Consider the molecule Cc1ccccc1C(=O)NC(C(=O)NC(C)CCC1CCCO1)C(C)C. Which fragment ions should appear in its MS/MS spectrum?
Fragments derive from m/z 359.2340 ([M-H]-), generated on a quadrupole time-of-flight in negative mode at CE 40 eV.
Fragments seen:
strong (>30%): 91.0547 216.1026 224.1167 267.1713 359.2344
medium (5-30%): 188.1080 190.1234 233.1295 239.1790 316.1815
weak (<5%): 125.0370 132.0455 145.0522 148.0768 217.0998
CCS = 191.0
